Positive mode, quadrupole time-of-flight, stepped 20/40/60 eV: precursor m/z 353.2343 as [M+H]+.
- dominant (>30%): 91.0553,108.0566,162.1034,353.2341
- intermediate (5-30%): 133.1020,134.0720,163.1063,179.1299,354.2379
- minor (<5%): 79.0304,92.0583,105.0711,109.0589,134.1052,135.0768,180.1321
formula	C21H28N4O
smiles	CC(C)C(CC(=O)NC1CCN(c2ncccn2)CC1)c1ccccc1
name	4-methyl-3-phenyl-N-[1-(pyrimidin-2-yl)piperidin-4-yl]pentanamide
